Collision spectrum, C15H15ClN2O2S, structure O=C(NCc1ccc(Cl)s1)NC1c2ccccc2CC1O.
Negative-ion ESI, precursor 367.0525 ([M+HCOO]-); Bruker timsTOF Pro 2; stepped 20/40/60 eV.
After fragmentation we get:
strong (>30%): 321.047 303.037 174.055 171.964 130.067 110.007
medium (5-30%): 304.036 285.070 148.077 146.061 135.986
